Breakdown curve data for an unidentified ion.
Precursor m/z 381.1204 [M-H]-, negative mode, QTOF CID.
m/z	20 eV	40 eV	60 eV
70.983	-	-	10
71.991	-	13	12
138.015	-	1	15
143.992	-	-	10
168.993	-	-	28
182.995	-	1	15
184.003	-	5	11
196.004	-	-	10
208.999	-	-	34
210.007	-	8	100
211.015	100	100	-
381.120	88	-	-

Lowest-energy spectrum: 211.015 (C9H5F2N2S-) on top. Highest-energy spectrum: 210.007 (C9H4F2N2S-) on top.
Best-fit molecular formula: C17H20F2N4O2S
Best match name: 2-[({[4-(3,4-difluorophenyl)-1,3-thiazol-2-yl]carbamoyl}methyl)(methyl)amino]-N-(propan-2-yl)acetamide
Identify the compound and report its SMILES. CC(C)NC(=O)CN(C)CC(=O)Nc1nc(-c2ccc(F)c(F)c2)cs1
